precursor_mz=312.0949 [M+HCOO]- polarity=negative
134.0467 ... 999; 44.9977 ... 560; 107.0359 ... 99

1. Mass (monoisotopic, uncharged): 267.0968
2. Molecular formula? C10H13N5O4
3. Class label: Nucleosides, nucleotides, and analogues / Purine nucleosides
4. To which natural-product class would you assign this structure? Carbohydrates; Nucleosides
5. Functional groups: alcohol, imidazole, pyrimidine
6. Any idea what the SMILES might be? C1(O)C(O)C(CO)OC1n1cnc2c(N)ncnc21
7. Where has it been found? Crocus sativus, Ophiocordyceps sinensis and others
8. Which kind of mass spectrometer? Orbitrap ID-X
9. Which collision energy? 60% (normalized)
